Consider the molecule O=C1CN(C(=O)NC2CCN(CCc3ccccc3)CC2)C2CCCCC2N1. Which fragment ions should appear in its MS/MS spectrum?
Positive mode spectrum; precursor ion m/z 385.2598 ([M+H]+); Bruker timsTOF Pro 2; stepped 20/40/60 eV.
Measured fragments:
Strong (over 30%):
385.2610 [C22H33N4O2+], 231.1498 [C14H19N2O+], 188.1439 [C13H18N+], 105.0705 [C8H9+]
Medium (5 to 30%):
98.0972 [C6H12N+]
Weak (up to 5%):
103.0548 [C8H7+], 81.0707 [C6H9+], 79.0551 [C6H7+]
